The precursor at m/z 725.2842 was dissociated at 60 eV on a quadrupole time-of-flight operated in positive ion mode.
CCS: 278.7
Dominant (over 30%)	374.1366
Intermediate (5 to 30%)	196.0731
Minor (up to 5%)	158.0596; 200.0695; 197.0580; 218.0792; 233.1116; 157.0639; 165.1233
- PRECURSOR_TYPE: [2M+Na]+
- Formula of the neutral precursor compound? C21H21NO4
- Main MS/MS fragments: 374.1366 C21H21NNaO4+, 200.0695 C12H10NO2+, 196.0731 C11H11NNaO+, 158.0596 C10H8NO+
- Write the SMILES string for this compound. COc1cccc(C(CC(=O)O)NC(=O)C2C3Cc4ccccc4C32)c1
